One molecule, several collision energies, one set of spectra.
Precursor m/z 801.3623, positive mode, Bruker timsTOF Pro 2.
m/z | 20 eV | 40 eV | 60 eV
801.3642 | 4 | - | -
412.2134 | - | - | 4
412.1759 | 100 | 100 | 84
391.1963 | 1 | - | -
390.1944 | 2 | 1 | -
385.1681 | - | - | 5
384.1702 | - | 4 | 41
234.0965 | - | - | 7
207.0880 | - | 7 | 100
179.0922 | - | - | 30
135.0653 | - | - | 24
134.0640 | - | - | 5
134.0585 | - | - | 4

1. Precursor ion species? [2M+Na]+
2. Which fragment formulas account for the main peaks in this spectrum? 412.1759 C19H24FN5NaO3+; 179.0922 C8H11N4O+
3. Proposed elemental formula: C19H24FN5O3
4. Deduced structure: Cc1nnnn1C(Cc1ccc(F)cc1)C(=O)N1CCCC(CCC(=O)O)C1
5. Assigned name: 3-{1-[3-(4-fluorophenyl)-2-(5-methyl-1H-1,2,3,4-tetrazol-1-yl)propanoyl]piperidin-3-yl}propanoic acid
